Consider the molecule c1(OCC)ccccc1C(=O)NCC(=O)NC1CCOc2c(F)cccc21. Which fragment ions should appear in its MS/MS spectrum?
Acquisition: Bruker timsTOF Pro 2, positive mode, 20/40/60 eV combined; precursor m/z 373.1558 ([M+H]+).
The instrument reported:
103.0547 245 C8H7+
121.0290 542 C7H5O2+
121.0652 487 C8H9O+
123.0610 163 C8H8F+
131.0496 149 C9H7O+
149.0601 999 C9H9O2+
151.0558 454 C9H8FO+
206.0815 649 C11H12NO3+
CCS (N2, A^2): 265.9
